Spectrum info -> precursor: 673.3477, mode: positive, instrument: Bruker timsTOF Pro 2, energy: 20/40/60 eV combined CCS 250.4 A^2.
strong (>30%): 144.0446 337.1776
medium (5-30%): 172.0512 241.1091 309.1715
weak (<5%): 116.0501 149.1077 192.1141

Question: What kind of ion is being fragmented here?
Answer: [2M+H]+
Question: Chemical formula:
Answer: C18H20N6O
Question: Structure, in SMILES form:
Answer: Cc1n[nH]c(C)c1C1CCCN1C(=O)c1ccc(-n2ccnn2)cc1
